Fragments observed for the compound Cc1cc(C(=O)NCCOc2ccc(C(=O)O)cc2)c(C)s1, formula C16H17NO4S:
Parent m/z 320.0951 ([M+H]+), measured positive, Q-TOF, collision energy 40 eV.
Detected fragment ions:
139.022 999 C7H7OS+
111.027 136 C6H7S+
182.064 72 C9H12NOS+
77.040 29 C6H5+
Ion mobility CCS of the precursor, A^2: 179.8
